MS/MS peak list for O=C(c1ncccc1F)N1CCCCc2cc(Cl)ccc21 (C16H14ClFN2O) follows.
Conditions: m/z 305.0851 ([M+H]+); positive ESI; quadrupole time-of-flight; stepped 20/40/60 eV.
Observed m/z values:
Intense, > 30 %:
96.0248 [C5H3FN+] 124.0200 [C6H3FNO+] 305.0858 [C16H15ClFN2O+]
Moderate, 5–30 %:
76.0192 285.0794 [C16H14ClN2O+]
Faint, ≤ 5 %:
75.0112 114.0356 152.0270 166.0425 180.0576 [C10H11ClN+] 181.0659
